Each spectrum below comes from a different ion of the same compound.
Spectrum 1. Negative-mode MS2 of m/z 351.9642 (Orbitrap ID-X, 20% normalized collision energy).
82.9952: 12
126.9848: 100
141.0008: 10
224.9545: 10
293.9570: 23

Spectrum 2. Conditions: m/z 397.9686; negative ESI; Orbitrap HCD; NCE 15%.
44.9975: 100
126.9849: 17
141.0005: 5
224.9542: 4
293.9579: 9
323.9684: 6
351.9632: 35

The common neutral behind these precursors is 352.9715 from 351.9642 as [M-H]-; 352.9704 from 397.9686 as [M+HCOO]-.
What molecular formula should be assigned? C14H12BrNO3S. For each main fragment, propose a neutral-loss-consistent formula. from the [M+HCOO]- precursor, 351.9632 C14H11BrNO3S-; 323.9684 C13H11BrNO2S-; 141.0005 C6H5O2S-; 126.9849 C5H3O2S-; 44.9975 CHO2-. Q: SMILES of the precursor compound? c1(C(=O)OCC(=O)NCc2ccc(Br)cc2)ccsc1.
